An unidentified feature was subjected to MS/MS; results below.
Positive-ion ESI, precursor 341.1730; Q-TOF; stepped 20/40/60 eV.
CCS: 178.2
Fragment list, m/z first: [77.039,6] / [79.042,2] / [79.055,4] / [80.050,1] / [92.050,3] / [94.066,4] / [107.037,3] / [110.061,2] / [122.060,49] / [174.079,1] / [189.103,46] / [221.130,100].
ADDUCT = [M+H]+
FORMULA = C17H20N6O2
SMILES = C1(c2nnc3cnccn23)CC(OC)CN1Cc1cccc(OC)n1
